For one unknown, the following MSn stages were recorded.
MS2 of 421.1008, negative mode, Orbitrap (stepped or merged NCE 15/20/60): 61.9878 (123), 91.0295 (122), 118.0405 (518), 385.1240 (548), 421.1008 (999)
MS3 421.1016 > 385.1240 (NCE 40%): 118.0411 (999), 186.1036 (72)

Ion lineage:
C20H20Cl2FN4O- -(ClH)-> C20H19ClFN4O-
Adduct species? [M+Cl]-
Which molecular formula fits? C20H20ClFN4O
Top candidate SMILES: CC(NC(=O)C1CCN(c2ccc(C#N)cn2)CC1)c1ccc(Cl)c(F)c1
